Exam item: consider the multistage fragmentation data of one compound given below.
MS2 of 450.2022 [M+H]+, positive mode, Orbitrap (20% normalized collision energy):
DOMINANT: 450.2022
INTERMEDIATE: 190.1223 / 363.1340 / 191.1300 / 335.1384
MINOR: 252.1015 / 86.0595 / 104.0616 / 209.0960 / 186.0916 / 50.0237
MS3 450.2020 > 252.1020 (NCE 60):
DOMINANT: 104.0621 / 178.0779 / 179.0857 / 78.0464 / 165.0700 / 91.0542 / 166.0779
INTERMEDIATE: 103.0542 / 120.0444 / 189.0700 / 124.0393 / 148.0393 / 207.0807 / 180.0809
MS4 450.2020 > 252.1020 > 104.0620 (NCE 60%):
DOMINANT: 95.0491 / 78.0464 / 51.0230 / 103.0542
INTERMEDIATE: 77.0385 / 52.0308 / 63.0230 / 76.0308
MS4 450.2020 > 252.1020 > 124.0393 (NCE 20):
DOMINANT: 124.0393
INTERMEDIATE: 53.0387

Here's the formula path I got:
C25H28N3O5+ -(C9H14N2O3)-> C16H14NO2+ -(C8H6NO2)-> C8H8+
C25H28N3O5+ -(C9H14N2O3)-> C16H14NO2+ -(C10H8)-> C6H6NO2+
Based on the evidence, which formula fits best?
C25H27N3O5
Putative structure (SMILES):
C1CC(=O)NC(=O)C1N1Cc2c(OCc3ccc(CN4CCOCC4)cc3)cccc2C1=O
Proper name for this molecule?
Iberdomide
